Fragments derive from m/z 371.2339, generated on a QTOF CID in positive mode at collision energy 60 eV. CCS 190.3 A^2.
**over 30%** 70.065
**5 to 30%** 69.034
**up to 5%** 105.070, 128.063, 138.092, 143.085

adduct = [M+H]+
formula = C22H30N2O3
smiles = Cc1ccccc1C1(CNC(=O)C2CCCN2C(=O)C2CC2)CCOCC1
name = 1-cyclopropanecarbonyl-N-{[4-(2-methylphenyl)oxan-4-yl]methyl}pyrrolidine-2-carboxamide
